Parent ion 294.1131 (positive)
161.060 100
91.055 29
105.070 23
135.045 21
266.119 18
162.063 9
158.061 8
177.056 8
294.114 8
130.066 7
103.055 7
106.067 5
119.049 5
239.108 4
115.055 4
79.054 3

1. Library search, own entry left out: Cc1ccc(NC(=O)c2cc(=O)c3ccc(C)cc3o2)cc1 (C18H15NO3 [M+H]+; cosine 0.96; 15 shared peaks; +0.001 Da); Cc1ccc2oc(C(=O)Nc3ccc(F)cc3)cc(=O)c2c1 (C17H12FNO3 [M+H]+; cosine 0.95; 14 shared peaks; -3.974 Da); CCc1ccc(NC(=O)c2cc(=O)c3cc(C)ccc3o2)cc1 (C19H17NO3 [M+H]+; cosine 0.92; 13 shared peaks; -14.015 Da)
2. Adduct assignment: [M+H]+
3. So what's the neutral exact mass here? 293.1052
4. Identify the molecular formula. C18H15NO3
5. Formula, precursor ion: C18H16NO3+
6. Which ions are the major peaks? 266.119 C17H16NO2+, 161.060 C10H9O2+, 158.061 C10H8NO+, 103.055 C8H7+, 91.055 C7H7+
7. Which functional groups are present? amide, benzene ring
8. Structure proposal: Cc1ccc(NC(=O)c2cc(=O)c3cc(C)ccc3o2)cc1
9. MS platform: Bruker timsTOF Pro 2
10. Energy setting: 40 eV
11. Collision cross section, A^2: 173.7
